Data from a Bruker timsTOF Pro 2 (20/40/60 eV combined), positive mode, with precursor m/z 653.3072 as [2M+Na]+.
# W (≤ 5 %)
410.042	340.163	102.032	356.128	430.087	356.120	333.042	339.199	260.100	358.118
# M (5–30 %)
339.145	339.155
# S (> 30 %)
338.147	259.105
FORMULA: C17H21N3O3
FRAGMENTS: 338.147 C17H21N3NaO3+, 259.105 C12H16N2NaO3+
SMILES: c1c(OC)cc(OC)cc1N1CCC(NCc2ccc[nH]2)C1=O
